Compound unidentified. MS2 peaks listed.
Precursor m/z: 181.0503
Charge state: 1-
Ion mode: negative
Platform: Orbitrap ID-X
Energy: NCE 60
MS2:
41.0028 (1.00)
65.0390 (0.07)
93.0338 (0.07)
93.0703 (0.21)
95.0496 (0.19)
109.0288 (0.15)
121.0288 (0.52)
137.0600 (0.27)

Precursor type [M-H]-; M(neutral) = 181.0503 + 1.0073 = 182.0576 Da.
3 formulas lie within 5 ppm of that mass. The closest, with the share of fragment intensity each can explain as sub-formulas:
C7H12F2OS -0.6 ppm, 59%
C9H10O4 -1.8 ppm, 100%
C4H11ClN4O2 +2.9 ppm, 70%
m/z 93.0703 -> C7H9- (from C9H10O4); no match within C4H11ClN4O2.
The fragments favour C9H10O4 (-1.8 ppm; RDBE 5).
Breaking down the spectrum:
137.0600 C8H9O2-, loss of carbon dioxide (CO2)
121.0288 C7H5O2-, loss of acetic acid (C2H4O2)
109.0288 C6H5O2-, loss of C3H4O2
95.0496 C6H7O-, loss of C3H2O3
93.0703 C7H9-, loss of C2O4
93.0338 C6H5O-, loss of C3H4O3
41.0028 C2HO-, loss of C7H8O3
Assign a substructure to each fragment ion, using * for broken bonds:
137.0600 *CCc1ccc(O)cc1O
121.0288 *Cc1ccc(O)cc1O
109.0288 *c1ccc(O)cc1O
Pretty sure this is O=C(O)CCc1ccc(O)cc1O - formula checks out as C9H10O4.
Identify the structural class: Phenylpropanoids and polyketides / Phenylpropanoic acids
